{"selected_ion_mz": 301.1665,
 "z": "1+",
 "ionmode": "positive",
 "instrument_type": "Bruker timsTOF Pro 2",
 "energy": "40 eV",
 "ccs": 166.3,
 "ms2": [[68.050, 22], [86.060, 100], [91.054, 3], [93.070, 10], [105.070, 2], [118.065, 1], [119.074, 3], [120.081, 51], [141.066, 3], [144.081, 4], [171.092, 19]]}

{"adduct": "[M+H]+", "formula": "C16H20N4O2", "precursor_ion": "C16H21N4O2+", "fragments": "171.092 C11H11N2+; 144.081 C10H10N+; 120.081 C8H10N+; 93.070 C7H9+; 86.060 C4H8NO+; 68.050 C4H6N+", "name": "4-hydroxy-N-({4-[(1H-pyrazol-1-yl)methyl]phenyl}methyl)pyrrolidine-2-carboxamide", "smiles": "O=C(NCc1ccc(Cn2cccn2)cc1)C1CC(O)CN1"}
